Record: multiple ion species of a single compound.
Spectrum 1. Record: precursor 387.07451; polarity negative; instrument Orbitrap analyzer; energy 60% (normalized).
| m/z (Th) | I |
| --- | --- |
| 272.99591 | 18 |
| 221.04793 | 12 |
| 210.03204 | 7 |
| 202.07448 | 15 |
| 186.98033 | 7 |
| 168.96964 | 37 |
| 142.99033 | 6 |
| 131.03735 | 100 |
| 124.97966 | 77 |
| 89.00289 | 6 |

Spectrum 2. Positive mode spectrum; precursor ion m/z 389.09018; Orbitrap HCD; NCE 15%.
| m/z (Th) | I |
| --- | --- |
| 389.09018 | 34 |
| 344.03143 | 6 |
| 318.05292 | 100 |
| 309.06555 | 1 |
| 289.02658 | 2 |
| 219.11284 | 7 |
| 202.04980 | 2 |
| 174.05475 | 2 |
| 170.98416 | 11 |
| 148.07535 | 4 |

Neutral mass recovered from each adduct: 388.0818 from 387.07451 as [M-H]-, 388.0829 from 389.09018 as [M+H]+.
From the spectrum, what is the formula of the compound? C19H17ClN2O5. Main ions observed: from the [M-H]- precursor, 221.04793 C11H10ClN2O-, 202.07448 C11H10N2O2-, 142.99033 C6H4ClO2-, 124.97966 C6H2ClO-, 89.00289 C6HO-. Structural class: Benzenediols. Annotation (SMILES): CCNC(=O)c1noc(-c2cc(Cl)c(O)cc2O)c1-c1ccc(OC)cc1.
